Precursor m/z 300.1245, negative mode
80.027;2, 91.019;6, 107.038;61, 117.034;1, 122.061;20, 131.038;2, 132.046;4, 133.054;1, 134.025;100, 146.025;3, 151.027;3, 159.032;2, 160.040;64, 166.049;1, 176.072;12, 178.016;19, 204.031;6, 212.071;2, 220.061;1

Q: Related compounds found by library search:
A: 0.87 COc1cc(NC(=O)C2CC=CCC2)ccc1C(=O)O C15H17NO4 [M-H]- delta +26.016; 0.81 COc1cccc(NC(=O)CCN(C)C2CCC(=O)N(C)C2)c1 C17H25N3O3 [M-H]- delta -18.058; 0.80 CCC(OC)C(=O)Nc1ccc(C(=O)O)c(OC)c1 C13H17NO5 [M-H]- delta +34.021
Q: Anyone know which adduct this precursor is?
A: [M-H]-
Q: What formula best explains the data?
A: C17H19NO4
Q: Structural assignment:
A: COc1cc(NC(=O)C2CC3C=CC2CC3)ccc1C(=O)O
Q: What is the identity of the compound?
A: rac-4-[(1R,2R,4R)-bicyclo[2.2.2]oct-5-ene-2-amido]-2-methoxybenzoic acid
Q: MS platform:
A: Bruker timsTOF Pro 2
Q: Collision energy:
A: 60 eV
Q: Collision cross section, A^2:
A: 177.2
